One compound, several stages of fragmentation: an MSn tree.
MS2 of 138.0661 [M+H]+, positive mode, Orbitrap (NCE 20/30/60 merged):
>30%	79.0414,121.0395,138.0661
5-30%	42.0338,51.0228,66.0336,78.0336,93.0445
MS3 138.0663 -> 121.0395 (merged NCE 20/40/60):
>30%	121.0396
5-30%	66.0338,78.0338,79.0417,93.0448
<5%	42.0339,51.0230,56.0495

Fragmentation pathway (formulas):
C6H8N3O+ -(H3N)-> C6H5N2O+
FORMULA: C6H7N3O
CLASS: Pyridinecarboxylic acids and derivatives
SMILES: NNC(=O)c1ccncc1
NAME: isoniazid
